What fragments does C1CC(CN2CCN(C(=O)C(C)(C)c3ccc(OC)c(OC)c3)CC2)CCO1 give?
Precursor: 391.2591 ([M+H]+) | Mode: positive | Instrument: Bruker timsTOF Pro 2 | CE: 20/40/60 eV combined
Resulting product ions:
# large [> 30 %]
391.260 [C22H35N2O4+],179.108 [C11H15O2+]
# medium [5–30 %]
164.084 [C10H12O2+],151.076,139.076 [C8H11O2+],124.053 [C7H8O2+]
# small [≤ 5 %]
149.061,148.089 [C10H12O+],147.081 [C10H11O+],138.068 [C8H10O2+],136.053 [C8H8O2+],121.065 [C8H9O+]
CCS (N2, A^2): 195.8
